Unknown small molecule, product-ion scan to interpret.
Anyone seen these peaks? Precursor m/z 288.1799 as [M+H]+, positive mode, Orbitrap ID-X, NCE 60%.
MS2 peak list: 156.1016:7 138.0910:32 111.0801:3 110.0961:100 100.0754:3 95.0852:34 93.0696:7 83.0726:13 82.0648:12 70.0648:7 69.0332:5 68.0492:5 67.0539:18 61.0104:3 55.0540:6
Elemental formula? C14H25NO5
Structure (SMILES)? COC(C(C)C(=O)O)C1CCCN1C(=O)OC(C)(C)C
